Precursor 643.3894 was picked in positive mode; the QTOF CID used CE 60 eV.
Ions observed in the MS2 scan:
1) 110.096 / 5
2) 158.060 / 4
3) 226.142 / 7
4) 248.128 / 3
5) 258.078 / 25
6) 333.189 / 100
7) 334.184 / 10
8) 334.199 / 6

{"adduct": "[2M+Na]+", "neutral_mass": "310.2005", "formula": "C15H26N4O3", "fragments": "333.189 C15H26N4NaO3+, 110.096 C7H12N+", "smiles": "CCOCC1CCCCN1C(=O)CCc1nc(N(C)C)no1"}
